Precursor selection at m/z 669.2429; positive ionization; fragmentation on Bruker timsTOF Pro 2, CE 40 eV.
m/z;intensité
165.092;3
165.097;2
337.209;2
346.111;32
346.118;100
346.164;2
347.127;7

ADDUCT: [2M+Na]+
FORMULA: C18H17N3O3
GROUPS: amide; benzene ring; pyridine; furan
SMILES: CCNC(=O)c1cccc(NC(=O)c2cc3nc(C)ccc3o2)c1
NAME: N-[3-(ethylcarbamoyl)phenyl]-5-methylfuro[3,2-b]pyridine-2-carboxamide
